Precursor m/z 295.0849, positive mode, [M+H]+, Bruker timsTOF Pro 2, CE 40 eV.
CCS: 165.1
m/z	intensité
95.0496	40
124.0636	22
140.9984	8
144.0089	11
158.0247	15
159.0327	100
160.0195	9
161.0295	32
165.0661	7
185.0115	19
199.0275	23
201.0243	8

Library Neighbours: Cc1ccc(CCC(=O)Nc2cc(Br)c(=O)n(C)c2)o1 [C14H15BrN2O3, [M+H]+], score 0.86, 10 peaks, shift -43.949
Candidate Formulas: C6H17Cl2FN6O2 (+0.7 ppm), C14H15ClN2O3 (+1.7 ppm), C11H15FO8 (+8.6 ppm), C13H12F2N4S (+8.7 ppm); 50 CHNOPSFCl formulas within 10 ppm
Formula: C14H15ClN2O3
Fragments: 199.0275 C8H8ClN2O2+; 185.0115 C7H6ClN2O2+; 159.0327 C6H8ClN2O+; 124.0636 C6H8N2O+; 95.0496 C6H7O+
Name: N-(5-chloro-1-methyl-6-oxo-1,6-dihydropyridin-3-yl)-3-(5-methylfuran-2-yl)propanamide
Smiles: Cc1ccc(CCC(=O)Nc2cc(Cl)c(=O)n(C)c2)o1
